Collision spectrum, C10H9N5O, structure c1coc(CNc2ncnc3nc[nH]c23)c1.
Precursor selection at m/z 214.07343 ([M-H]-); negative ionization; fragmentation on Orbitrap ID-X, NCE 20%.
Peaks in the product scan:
214.07271  100 (C10H8N5O-)
134.04683  32 (C5H4N5-)
133.03902  30 (C5H3N5-)
196.06220  15 (C10H6N5-)
170.04686  3
186.07793  3 (C9H8N5-)
